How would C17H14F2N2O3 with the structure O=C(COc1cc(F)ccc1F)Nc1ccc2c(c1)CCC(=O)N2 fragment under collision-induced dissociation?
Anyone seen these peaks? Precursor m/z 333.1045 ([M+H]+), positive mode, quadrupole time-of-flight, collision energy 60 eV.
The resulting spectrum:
strong (>30%): 203.082 161.072 162.079 185.072
medium (5-30%): 175.087 133.079 158.063 157.077 143.065 160.077 117.058 107.074
CCS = 186.8
